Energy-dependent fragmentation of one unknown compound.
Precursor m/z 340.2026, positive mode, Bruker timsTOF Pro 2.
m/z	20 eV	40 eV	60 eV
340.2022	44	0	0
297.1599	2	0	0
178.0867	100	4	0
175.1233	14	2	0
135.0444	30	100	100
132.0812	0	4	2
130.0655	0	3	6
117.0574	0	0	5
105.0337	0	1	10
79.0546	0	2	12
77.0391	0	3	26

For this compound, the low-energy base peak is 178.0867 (C10H12NO2+) and the high-energy base peak is 135.0444 (C8H7O2+).
1. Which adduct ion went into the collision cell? [M+H]+
2. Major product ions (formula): 178.0867 C10H12NO2+; 175.1233 C11H15N2+; 135.0444 C8H7O2+; 105.0337 C7H5O+; 79.0546 C6H7+; 77.0391 C6H5+
3. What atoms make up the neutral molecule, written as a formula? C20H25N3O2
4. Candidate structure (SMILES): CN(Cc1cccc2c1OCO2)CC1CCN(C)C1c1cccnc1
